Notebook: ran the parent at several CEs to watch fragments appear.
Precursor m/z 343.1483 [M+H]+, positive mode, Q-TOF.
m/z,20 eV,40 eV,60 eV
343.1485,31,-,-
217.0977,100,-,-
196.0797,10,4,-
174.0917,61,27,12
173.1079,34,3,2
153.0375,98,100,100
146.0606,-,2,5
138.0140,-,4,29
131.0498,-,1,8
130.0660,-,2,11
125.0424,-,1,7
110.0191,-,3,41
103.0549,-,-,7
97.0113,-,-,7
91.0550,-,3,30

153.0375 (C8H9OS+) becomes the base peak at high energy, while 217.0977 (C12H13N2O2+) holds that role at low energy.
Question: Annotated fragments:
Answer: 217.0977 C12H13N2O2+, 196.0797 C10H14NOS+, 174.0917 C11H12NO+, 173.1079 C11H13N2+, 153.0375 C8H9OS+, 138.0140 C7H6OS+, 130.0660 C9H8N+, 110.0191 C6H6S+
Question: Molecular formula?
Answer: C19H22N2O2S
Question: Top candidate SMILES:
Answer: CCc1sc(C(=O)NCCN2CCc3ccccc3C2=O)cc1C
